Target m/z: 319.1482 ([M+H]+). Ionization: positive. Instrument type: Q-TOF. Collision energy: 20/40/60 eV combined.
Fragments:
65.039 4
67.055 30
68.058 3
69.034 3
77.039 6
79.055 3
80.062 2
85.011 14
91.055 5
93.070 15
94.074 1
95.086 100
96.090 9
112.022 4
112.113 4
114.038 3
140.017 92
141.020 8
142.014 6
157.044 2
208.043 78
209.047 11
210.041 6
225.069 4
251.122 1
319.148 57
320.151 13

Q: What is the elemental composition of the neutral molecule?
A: C17H22N2O2S
Q: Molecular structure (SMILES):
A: Cc1cc(NC(=O)C2CC2)sc1C(=O)NC(C1CC1)C1CC1
